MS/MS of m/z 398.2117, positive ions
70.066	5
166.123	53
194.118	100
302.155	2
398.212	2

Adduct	[M+H]+
Candidate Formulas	C18H29FN5O2P (+0.3 ppm), C19H31N3O4S (+2.3 ppm), C12H25F6N7O (+4.9 ppm); 63 CHNOPSFCl formulas within 10 ppm
Formula	C19H31N3O4S
Fragments	194.118 C11H16NO2+, 166.123 C10H16NO+, 70.066 C4H8N+
Smiles	O=C(C1CCCN1C(=O)C1CCCC1)N1CC(S(=O)(=O)NC2CCCC2)C1
Name	1-(1-cyclopentanecarbonylpyrrolidine-2-carbonyl)-N-cyclopentylazetidine-3-sulfonamide
Instrument	Bruker timsTOF Pro 2
Collision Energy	20 eV
Ccs	198.8
